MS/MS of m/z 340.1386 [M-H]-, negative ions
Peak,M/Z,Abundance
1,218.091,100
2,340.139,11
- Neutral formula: C15H18F3N5O
- Which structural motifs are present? amide; piperidine; imidazole; pyrazole; trifluoromethyl
- Which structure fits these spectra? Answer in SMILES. Cn1nccc1CC(=O)N1CCCC(c2ncc(C(F)(F)F)[nH]2)C1
- Instrument: Bruker timsTOF Pro 2
- Energy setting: 20 eV
- Collision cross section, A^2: 186.2
